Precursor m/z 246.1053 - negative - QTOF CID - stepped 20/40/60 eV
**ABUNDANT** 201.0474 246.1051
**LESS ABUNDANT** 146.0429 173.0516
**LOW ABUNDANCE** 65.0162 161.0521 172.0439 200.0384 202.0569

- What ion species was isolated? [M-H]-
- Mass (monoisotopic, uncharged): 247.1121
- Which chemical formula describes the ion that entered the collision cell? C13H13FN3O-
- Looking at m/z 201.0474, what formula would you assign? C11H6FN2O-
- Can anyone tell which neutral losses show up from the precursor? C2H7N (dimethylamine or ethylamine) to 201.0474
- Which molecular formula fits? C13H14FN3O
- Sum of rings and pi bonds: 8
- Annotated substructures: amide, aniline nitrogen, benzene ring, pyridine, aryl fluoride
- Can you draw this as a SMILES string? CN(C)C(=O)CNc1ccnc2cc(F)ccc12
